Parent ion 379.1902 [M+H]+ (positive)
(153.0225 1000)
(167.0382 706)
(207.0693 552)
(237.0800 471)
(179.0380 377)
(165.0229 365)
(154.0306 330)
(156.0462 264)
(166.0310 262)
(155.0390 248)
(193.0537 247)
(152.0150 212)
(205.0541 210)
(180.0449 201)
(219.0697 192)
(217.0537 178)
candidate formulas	C19H27ClN4O2 (+1.8 ppm), C19H26F4O3 (+3.0 ppm), C18H32Cl2N2O2 (-3.1 ppm), C21H27FO5 (-3.5 ppm), C14H24F6N4O (-6.6 ppm); 78 CHNOPSFCl formulas within 10 ppm
formula	C19H27ClN4O2
fragments	237.0800 C12H14ClN2O+; 207.0693 C11H12ClN2+; 193.0537 C10H10ClN2+; 179.0380 C9H8ClN2+; 167.0382 C8H8ClN2+; 165.0229 C8H6ClN2+; 155.0390 C7H8ClN2+; 153.0225 C7H6ClN2+
rdbe	8
groups	alcohol; aniline nitrogen; benzene ring; piperidine; aryl chloride
smiles	CC(C)(C)c1noc(CNc2cc(Cl)ccc2N2CCC(CO)CC2)n1
name	[1-(2-{[(3-tert-butyl-1,2,4-oxadiazol-5-yl)methyl]amino}-4-chlorophenyl)piperidin-4-yl]methanol
instrument	Bruker timsTOF Pro 2
collision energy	60 eV
ccs	191.6
